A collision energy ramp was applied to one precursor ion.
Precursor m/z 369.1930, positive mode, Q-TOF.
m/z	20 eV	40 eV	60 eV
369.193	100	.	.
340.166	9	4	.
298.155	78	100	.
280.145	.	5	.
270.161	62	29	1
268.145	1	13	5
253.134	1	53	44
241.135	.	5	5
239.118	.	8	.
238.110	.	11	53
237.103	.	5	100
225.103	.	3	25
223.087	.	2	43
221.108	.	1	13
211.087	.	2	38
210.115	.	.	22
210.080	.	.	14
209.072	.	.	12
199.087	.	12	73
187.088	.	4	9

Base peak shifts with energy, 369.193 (C20H25N4O3+) first, then 237.103 (C15H13N2O+) at the top of the ramp.
{"adduct": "[M+H]+", "fragments": "298.155 C17H20N3O2+; 270.161 C16H20N3O+; 268.145 C16H18N3O+; 253.134 C16H17N2O+; 238.110 C15H14N2O+; 237.103 C15H13N2O+; 225.103 C14H13N2O+; 223.087 C14H11N2O+", "formula": "C20H24N4O3", "smiles": "COc1ccccc1-c1ccnc(C2CCN(C(=O)C3(O)CNC3)CC2)n1"}
